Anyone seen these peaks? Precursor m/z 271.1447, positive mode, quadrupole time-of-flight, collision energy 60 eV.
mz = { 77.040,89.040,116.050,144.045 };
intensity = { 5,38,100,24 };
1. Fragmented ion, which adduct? [M+H]+
2. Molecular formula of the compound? C16H18N2O2
3. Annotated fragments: 144.045 C9H6NO+, 116.050 C8H6N+, 77.040 C6H5+
4. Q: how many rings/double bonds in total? 9
5. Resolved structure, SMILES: Cc1oc(-c2ccccc2)nc1C(=O)N1CCCCC1
